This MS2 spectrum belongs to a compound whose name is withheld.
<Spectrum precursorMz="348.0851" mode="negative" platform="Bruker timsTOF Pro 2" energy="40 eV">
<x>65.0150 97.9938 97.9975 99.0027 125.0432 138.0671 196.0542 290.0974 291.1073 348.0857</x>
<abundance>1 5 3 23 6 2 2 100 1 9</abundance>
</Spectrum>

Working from [M-H]-: M = 348.0851 + 1.0073 = 349.0924 Da.
95 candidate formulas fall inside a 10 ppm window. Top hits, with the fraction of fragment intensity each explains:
C14H13F2N7S +0.7 ppm, 100%
C16H19N3O2S2 +1.5 ppm, 100%
C11H20ClN7S2 +3.9 ppm, 100%
Both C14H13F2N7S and C16H19N3O2S2 rationalize the MS/MS pattern to the same extent, and the correct formula is C16H19N3O2S2 (+1.5 ppm, RDBE 9).
What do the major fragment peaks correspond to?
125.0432 C7H9S-, loss of C9H9N3O2S
99.0027 C3H3N2S-, loss of C13H15NO2S
97.9938 C3H2N2S-, loss of C13H16NO2S
Answer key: 1-(5-ethyl-4-methylthiophene-2-carbonyl)-N-(1,3-thiazol-2-yl)pyrrolidine-2-carboxamide (C16H19N3O2S2); SMILES CCc1sc(C(=O)N2CCCC2C(=O)Nc2nccs2)cc1C
